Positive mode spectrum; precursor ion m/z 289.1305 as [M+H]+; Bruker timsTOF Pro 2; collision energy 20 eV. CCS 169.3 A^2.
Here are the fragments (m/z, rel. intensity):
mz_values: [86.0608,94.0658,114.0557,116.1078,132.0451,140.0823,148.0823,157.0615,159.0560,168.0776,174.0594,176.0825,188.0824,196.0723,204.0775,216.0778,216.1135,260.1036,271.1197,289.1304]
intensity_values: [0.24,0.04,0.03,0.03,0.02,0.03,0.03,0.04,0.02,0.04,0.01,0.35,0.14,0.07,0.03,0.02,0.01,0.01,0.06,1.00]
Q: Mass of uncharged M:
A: 288.1222
Q: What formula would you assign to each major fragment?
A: 188.0824 C10H10N3O+; 176.0825 C9H10N3O+; 86.0608 C4H8NO+
Q: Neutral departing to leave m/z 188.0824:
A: C4H7NO2
Q: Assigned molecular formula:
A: C14H16N4O3
Q: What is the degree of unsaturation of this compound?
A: 9
Q: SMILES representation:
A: O=C(Cc1noc(C2CNCCO2)n1)Nc1ccccc1
